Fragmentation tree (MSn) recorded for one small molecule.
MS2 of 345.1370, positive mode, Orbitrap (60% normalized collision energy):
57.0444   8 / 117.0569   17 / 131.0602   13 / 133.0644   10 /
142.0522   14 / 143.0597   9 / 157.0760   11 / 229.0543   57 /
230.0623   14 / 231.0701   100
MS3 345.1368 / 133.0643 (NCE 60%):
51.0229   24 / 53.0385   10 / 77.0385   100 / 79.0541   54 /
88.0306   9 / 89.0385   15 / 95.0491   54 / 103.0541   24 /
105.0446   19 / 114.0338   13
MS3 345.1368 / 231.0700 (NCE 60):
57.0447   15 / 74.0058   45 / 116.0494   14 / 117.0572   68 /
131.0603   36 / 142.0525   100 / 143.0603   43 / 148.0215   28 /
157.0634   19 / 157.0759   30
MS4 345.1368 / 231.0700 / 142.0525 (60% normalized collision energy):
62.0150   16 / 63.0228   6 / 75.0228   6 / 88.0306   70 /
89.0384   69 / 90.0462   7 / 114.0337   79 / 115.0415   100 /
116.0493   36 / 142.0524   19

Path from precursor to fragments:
C17H21N4O2S+, minus C6H10O2 gives C11H11N4S+
Q: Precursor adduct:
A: [M+H]+
Q: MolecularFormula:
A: C17H20N4O2S
Q: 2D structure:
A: CCOC(=O)C(CC)Sc1nnc(-c2c[nH]c3ccccc23)n1C
